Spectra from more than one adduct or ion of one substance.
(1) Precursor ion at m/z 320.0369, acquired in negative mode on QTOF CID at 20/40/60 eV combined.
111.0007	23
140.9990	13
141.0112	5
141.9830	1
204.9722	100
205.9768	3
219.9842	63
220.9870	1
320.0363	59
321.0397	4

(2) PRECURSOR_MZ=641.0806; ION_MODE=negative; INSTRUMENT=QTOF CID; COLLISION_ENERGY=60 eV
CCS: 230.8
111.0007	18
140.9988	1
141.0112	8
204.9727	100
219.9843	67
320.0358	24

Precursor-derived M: 321.0442 from 320.0369 as [M-H]-, 321.0439 from 641.0806 as [2M-H]-.
{"formula": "C12H16ClNO5S", "fragments": "from the [M-H]- precursor, 219.9842 C7H7ClNO3S-, 204.9722 C7H6ClO3S-, 141.0112 C7H6ClO-, 111.0007 C6H4Cl-", "name": "2-(3-chloro-4-methoxybenzenesulfonamido)pentanoic acid", "smiles": "CCCC(NS(=O)(=O)c1ccc(OC)c(Cl)c1)C(=O)O"}
